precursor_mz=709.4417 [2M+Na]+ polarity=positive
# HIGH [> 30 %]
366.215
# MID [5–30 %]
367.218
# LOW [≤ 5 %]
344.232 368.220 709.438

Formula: C20H29N3O2
Fragments: 366.215 C20H29N3NaO2+
Rdbe: 8
Instrument: Bruker timsTOF Pro 2
Collision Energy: 20 eV
Ccs: 271.2
